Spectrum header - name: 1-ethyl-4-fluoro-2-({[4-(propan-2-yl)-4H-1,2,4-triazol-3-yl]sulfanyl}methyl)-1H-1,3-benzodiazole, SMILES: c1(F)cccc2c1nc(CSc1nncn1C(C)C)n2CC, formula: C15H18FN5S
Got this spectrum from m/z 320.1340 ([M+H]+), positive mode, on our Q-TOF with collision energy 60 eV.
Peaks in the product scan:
Peak m/z | RA
83.0298 | 26
95.0295 | 10
102.0344 | 19
109.0453 | 75
110.0405 | 31
117.0452 | 11
122.0404 | 24
129.0452 | 15
135.0488 | 18
136.0565 | 31
137.0523 | 48
149.0518 | 100
151.0669 | 33
161.0519 | 10
162.0593 | 11
175.0674 | 31
177.0832 | 49
181.0239 | 14
CCS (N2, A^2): 172.4
